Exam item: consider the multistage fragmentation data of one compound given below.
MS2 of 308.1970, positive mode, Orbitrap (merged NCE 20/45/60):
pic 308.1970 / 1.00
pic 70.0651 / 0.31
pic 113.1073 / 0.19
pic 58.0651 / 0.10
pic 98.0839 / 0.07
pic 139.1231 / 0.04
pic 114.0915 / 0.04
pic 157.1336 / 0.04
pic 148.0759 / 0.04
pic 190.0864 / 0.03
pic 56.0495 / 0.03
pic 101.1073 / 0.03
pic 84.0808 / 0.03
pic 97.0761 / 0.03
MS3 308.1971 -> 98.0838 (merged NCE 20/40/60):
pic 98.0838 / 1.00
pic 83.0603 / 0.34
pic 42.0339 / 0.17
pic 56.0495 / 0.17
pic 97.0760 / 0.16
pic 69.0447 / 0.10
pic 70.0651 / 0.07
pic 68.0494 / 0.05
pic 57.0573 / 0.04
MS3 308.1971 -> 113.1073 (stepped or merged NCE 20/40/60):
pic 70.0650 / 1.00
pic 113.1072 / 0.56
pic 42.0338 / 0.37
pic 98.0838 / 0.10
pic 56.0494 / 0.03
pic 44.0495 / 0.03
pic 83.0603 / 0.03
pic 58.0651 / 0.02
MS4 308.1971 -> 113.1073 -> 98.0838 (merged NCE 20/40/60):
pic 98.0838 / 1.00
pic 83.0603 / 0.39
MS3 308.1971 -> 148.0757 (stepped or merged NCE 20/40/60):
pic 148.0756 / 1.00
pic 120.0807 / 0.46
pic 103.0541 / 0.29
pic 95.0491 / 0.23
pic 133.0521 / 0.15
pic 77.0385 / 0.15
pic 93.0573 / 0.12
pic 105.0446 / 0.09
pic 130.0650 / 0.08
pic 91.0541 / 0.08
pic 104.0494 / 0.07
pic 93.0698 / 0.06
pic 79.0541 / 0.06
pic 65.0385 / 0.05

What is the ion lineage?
C16H26N3O3+ -(C11H16NO3)-> C5H10N2+
C16H26N3O3+ -(C10H13NO3)-> C6H13N2+ -(CH3)-> C5H10N2+
C16H26N3O3+ -(C7H16N2O2)-> C9H10NO+
ADDUCT	[M+H]+
FORMULA	C16H25N3O3
SMILES	CC(=O)Nc1ccc(OCC(O)CN2CCN(C)CC2)cc1
